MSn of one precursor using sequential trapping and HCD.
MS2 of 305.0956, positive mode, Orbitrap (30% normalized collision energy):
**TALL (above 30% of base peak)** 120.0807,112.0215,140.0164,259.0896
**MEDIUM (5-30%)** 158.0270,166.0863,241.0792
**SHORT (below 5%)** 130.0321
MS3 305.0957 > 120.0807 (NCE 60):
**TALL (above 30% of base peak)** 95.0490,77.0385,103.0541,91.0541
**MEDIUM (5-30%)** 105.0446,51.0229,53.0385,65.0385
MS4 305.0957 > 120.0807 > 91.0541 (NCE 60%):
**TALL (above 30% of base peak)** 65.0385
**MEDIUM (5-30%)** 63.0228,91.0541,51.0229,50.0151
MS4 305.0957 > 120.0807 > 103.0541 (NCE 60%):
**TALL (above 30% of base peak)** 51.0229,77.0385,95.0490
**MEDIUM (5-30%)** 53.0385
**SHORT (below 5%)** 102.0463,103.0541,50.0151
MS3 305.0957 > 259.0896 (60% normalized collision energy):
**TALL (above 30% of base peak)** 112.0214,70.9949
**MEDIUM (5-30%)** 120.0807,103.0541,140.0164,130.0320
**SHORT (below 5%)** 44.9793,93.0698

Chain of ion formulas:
C15H17N2O3S+ -(C7H7NO3S)-> C8H10N+ -(CH3N)-> C7H7+
C15H17N2O3S+ -(C7H7NO3S)-> C8H10N+ -(H3N)-> C8H7+
C15H17N2O3S+ -(CH2O2)-> C14H15N2OS+
adduct	[M+H]+
formula	C15H16N2O3S
class	Carboxylic acids and derivatives / Amino acids, peptides, and analogues
name	EiM08-15093
smiles	Cc1nc(CC(=O)NC(Cc2ccccc2)C(=O)O)cs1
